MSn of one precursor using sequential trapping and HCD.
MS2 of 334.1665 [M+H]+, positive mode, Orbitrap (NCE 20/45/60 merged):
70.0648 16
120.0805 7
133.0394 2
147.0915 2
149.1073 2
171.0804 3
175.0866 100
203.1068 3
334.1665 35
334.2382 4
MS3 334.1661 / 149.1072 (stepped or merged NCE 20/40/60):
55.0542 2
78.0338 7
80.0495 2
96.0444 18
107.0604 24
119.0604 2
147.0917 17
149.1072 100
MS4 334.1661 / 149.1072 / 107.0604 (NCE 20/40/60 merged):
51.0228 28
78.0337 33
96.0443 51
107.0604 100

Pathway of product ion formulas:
C19H20N5O+, minus C10H7N3O gives C9H13N2+, minus C3H6 gives C6H7N2+
Formula	C19H19N5O
Smiles	C1CCCN1c1ccc(C(=O)Nc2cccc(-c3ccn[nH]3)c2)cn1
